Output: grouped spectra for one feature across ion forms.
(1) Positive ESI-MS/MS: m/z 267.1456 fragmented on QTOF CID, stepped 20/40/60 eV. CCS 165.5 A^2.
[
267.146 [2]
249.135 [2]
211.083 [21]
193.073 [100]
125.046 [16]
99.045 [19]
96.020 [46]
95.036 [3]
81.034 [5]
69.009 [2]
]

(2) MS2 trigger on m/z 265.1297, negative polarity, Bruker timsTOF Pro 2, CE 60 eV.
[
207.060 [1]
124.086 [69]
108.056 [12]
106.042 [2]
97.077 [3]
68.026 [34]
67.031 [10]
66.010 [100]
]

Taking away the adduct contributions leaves 266.1383 from 267.1456 as [M+H]+; 266.1370 from 265.1297 as [M-H]-.
FORMULA: C12H18N4O3
FRAGMENTS: from the [M-H]- precursor, 124.086 C6H10N3-; 108.056 C5H6N3-; 68.026 C2H2N3-; 66.010 C2N3-
SMILES: CC(C)(C)n1cnc(C(=O)NCC2(C(=O)O)CC2)n1
